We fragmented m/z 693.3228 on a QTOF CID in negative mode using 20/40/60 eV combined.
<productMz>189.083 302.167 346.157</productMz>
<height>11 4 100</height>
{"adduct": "[2M-H]-", "formula": "C18H22FN3O3", "fragments": "346.157 C18H21FN3O3-, 189.083 C11H10FN2-", "smiles": "n1(-c2ccc(F)cc2)nc(C)c(C(=O)NC(CC(C)C)C(=O)O)c1C"}
